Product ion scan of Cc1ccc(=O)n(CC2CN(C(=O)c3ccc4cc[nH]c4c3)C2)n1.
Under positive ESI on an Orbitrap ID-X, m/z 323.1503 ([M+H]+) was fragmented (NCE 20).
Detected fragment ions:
#m/z	Int.	Annotation
144.0443	100	C9H6NO+
323.1503	76	C18H19N4O2+
181.0972	66
163.0866	6	C9H11N2O+
213.1024	4	C13H13N2O+
151.0866	2	C8H11N2O+
